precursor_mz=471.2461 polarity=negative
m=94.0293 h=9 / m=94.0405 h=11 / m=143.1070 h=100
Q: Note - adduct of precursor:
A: [M-H]-
Q: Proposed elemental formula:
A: C21H36N4O8
Q: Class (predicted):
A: Fatty Acyls / Fatty acid esters
Q: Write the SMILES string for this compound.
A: CCCCCCCC(=O)OCC(O)C(OC)C1OC(C(=O)O)=CC(N=C(N)N)C1NC(C)=O
Q: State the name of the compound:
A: Laninamivir octanoate
Q: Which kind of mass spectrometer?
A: Orbitrap ID-X
Q: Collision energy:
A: 60% (normalized)
